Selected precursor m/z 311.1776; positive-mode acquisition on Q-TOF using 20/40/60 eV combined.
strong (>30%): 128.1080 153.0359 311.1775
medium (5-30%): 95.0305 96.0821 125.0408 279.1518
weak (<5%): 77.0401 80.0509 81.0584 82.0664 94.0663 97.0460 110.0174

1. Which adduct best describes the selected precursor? [M+H]+
2. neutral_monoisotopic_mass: 310.1693
3. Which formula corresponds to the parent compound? C16H23FN2O3
4. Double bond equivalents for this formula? 6
5. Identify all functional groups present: amide, methoxy, tertiary amine, benzene ring, pyrrolidine, aryl fluoride
6. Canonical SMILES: COc1ccc(C(=O)N(C)CC2CC(OC)CN2C)cc1F
